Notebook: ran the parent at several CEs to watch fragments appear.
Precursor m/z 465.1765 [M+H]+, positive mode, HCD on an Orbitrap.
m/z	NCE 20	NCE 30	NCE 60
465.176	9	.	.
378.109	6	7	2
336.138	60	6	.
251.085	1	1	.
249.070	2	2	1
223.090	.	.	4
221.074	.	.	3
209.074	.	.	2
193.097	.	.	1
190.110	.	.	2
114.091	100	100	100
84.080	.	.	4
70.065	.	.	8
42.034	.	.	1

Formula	C22H26F2N4O3S
Smiles	O=C(CSc1nc(=O)n(CCN2CCOCC2)c2c1CCCC2)Nc1ccc(F)c(F)c1
